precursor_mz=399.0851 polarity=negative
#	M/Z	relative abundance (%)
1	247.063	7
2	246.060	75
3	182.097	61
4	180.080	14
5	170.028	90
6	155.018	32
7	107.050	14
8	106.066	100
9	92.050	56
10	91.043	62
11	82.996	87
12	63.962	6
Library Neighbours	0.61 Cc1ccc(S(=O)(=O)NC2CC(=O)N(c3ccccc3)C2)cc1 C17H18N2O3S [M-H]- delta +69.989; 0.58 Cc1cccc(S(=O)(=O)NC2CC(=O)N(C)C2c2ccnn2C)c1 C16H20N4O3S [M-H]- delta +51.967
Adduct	[M-H]-
Formula	C20H20N2O3S2
Smiles	Cc1ccc(S(=O)(=O)N(CC(=O)NCc2cccs2)c2ccccc2)cc1
Instrument	Bruker timsTOF Pro 2
Collision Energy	60 eV
Ccs	190.1
